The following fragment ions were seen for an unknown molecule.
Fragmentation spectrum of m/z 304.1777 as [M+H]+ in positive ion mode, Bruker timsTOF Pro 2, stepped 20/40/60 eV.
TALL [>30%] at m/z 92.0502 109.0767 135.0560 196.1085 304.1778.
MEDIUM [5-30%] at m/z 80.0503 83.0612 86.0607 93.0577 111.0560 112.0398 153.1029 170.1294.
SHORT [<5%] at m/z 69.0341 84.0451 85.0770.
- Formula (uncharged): C15H21N5O2
- Can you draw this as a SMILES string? CC(C)c1noc(CCCNC(=O)NCc2cccnc2)n1
